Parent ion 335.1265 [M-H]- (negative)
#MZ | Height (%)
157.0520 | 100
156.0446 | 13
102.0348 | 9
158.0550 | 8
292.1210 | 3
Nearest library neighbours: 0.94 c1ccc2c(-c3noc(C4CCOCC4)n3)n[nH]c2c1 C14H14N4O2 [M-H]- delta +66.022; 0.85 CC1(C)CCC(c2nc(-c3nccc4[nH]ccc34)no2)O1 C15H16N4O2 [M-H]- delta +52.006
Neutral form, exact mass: 336.1335
Proposed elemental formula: C17H16N6O2
Precursor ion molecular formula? C17H15N6O2-
How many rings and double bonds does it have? 13
Groups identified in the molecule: benzene ring; pyrazole
What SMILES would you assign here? c1ccc2c(-c3noc(CCCc4nc(C5CC5)no4)n3)n[nH]c2c1
Which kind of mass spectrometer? Bruker timsTOF Pro 2
Which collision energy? 20/40/60 eV combined
CCS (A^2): 184.7
